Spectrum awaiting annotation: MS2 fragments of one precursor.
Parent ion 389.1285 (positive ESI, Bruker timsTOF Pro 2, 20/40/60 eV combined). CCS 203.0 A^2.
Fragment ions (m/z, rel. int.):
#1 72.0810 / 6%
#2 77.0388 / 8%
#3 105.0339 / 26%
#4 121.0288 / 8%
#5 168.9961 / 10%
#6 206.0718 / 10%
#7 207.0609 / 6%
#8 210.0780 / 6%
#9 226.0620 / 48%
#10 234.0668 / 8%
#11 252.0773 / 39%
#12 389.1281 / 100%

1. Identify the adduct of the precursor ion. [M+H]+
2. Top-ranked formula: C18H20N4O4S
3. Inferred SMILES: CCN(CC)S(=O)(=O)c1cccc(C(=O)Nc2ccc3[nH]c(=O)[nH]c3c2)c1
